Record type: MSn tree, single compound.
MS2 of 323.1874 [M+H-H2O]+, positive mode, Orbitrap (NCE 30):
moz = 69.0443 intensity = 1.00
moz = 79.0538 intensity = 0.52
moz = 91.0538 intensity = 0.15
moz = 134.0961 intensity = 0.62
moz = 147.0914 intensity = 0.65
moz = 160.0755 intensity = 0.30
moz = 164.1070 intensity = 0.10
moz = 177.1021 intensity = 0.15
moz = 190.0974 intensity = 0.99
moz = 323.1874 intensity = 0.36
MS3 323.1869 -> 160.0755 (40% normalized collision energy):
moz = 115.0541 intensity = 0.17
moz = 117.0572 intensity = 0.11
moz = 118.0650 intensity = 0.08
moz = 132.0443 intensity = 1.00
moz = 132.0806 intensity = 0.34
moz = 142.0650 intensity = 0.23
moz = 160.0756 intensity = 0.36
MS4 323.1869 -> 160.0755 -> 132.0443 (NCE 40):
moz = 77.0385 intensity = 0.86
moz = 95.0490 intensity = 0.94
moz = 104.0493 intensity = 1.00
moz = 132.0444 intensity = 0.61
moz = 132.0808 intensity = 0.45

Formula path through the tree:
C19H23N4O+ -(C9H13N3)-> C10H10NO+ -(C2H4)-> C8H6NO+
{"formula": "C19H24N4O2", "smiles": "O=C(NC1CC(Cn2cccn2)CC1O)N1CCCc2ccccc21"}
